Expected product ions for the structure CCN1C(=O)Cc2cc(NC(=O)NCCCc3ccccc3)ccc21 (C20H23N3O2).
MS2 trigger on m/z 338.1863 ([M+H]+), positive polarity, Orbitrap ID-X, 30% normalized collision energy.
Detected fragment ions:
mz[91.054] = 0.41; mz[119.085] = 0.17; mz[136.112] = 1.00; mz[175.086] = 0.03; mz[177.102] = 0.67; mz[338.186] = 0.31
